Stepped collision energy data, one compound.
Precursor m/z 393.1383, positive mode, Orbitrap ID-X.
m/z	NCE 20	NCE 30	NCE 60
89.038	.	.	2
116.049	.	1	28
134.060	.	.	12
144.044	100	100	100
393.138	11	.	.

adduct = [M+H]+
formula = C21H20N4O2S
smiles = O=C(c1cc2ccccn2c1)N1CCCC(Cc2nc(-c3ccsc3)no2)C1
